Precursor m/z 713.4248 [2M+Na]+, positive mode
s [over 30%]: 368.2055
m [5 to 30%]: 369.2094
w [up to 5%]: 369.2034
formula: C18H27N5O2
instrument: Bruker timsTOF Pro 2
collision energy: 40 eV
ccs: 271.9
